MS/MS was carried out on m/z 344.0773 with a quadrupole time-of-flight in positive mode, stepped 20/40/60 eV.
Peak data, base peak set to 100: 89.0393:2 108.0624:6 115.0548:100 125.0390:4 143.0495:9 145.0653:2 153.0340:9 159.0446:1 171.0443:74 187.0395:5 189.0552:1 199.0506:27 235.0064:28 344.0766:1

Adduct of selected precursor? [M+H]+. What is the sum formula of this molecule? C15H15F2NO4S. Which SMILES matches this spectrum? CCN(CC(F)F)S(=O)(=O)c1cccc2c(C(=O)O)cccc12.
